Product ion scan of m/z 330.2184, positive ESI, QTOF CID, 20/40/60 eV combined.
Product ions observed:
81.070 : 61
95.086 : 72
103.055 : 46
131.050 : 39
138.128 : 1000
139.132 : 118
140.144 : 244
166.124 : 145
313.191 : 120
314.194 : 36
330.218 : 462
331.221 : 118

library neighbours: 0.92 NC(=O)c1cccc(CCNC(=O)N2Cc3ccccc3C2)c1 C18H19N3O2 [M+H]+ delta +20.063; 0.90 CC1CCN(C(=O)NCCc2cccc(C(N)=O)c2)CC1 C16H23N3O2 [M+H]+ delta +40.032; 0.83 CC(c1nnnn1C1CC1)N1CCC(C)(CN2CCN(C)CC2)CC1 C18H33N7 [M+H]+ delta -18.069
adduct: [M+H]+
formula: C19H27N3O2
rdbe: 8
smiles: C1CCCCC12CCN(C(=O)NCCc1cccc(C(N)=O)c1)C2
name: N-[2-(3-carbamoylphenyl)ethyl]-2-azaspiro[4.5]decane-2-carboxamide
